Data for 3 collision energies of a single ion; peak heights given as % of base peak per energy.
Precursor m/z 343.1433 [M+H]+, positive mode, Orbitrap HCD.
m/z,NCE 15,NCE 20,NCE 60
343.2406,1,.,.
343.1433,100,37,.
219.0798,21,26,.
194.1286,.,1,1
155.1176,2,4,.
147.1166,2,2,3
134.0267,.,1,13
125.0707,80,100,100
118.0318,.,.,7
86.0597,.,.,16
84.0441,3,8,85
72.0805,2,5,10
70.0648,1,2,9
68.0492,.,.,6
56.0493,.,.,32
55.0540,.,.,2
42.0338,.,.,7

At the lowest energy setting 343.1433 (C14H23N4O4S+) is the base peak; at the highest, 125.0707 (C6H9N2O+) is.
{"formula": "C14H22N4O4S", "smiles": "Cc1cc(OC2CCN(S(=O)(=O)N3CCOCC3)C2)nc(C)n1"}
